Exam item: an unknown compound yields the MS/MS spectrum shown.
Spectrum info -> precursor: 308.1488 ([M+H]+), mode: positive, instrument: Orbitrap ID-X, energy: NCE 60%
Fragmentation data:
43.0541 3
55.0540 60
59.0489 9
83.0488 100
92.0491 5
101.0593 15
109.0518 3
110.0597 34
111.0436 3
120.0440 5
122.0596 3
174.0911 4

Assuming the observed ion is [M+H]+, M is 308.1488 - 1.0073 = 307.1415 Da.
11 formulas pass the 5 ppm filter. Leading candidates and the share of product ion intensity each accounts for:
C14H23F2NO2S -0.8 ppm, 96%
C16H21NO5 -1.5 ppm, 100%
C10H22N5O4P +1.9 ppm, 98%
C9H18FN7O4 +3.6 ppm, 96%
C9H21N7O3S -3.7 ppm, 96%
The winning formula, C16H21NO5, shows a -1.5 ppm deviation and RDBE 7.
Fragments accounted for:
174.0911 C11H12NO+, loss of C5H10O4
122.0596 C7H8NO+, loss of C9H14O4
120.0440 C7H6NO+, loss of C9H16O4
110.0597 C6H8NO+, loss of C10H14O4
101.0593 C5H9O2+, loss of C11H13NO3
92.0491 C6H6N+, loss of C10H16O5
83.0488 C5H7O+, loss of C11H15NO4
59.0489 C3H7O+, loss of C13H15NO4
55.0540 C4H7+, loss of C12H15NO5
Rough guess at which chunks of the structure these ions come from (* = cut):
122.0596 *COc1ccccc1N*
110.0597 *Nc1ccccc1O*
101.0593 *CC(C)C(*)C(=O)O
92.0491 *Nc1ccccc1*
Pretty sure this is CCCOc1ccccc1NC(=O)C1CC(C)C(C(=O)O)O1 - formula checks out as C16H21NO5.
